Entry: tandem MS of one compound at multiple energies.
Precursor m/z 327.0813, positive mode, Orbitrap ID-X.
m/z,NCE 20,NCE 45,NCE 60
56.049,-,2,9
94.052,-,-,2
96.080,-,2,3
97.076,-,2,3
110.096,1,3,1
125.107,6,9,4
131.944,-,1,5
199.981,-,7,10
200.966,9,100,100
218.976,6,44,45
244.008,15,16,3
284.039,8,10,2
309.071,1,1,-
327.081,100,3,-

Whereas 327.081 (C13H20BrN4O+) is the most intense fragment under gentle conditions, 200.966 (C6H6BrN2O+) prevails under harsh ones.
ADDUCT	[M+H]+
FORMULA	C13H19BrN4O
NAME	2-[(4-bromo-1,5-dimethyl-1H-pyrazol-3-yl)carbonyl]octahydropyrrolo[1,2-a]pyrazine
SMILES	Cc1c(Br)c(C(=O)N2CCN3CCCC3C2)nn1C
